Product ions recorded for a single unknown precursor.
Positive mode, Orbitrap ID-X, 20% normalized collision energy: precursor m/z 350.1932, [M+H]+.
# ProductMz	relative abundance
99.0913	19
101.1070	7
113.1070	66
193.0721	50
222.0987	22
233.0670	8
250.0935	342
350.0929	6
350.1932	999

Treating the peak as [M+H]+ leaves a neutral of 350.1932 - 1.0073 = 349.1859 Da.
A 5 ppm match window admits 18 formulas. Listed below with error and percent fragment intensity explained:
C13H25F2N7S -0.3 ppm, 100%
C15H31N3O2S2 +0.4 ppm, 100%
C12H27ClF3N5O +0.9 ppm, 69%
C15H23N7O3 -0.9 ppm, 100%
C11H27F3N5O2P +1.4 ppm, 86%
Result: C15H23N7O3 (-0.9 ppm, RDBE 8). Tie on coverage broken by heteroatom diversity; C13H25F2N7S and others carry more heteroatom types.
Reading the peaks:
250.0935 C10H12N5O3+, loss of C5H12N2
193.0721 C8H9N4O2+, loss of C7H15N3O
113.1070 C6H13N2+, loss of C9H11N5O3
Fragment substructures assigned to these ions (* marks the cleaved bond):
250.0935 *Cc1nc2c(c(=O)n(C)c(=O)n2C)n1CC(N)=O
113.1070 *CN1CCN(C)CC1
The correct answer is 2-[1,3-dimethyl-8-[(4-methylpiperazin-1-yl)methyl]-2,6-dioxopurin-7-yl]acetamide, C15H23N7O3, SMILES CN1CCN(Cc2nc3c(c(=O)n(C)c(=O)n3C)n2CC(N)=O)CC1.
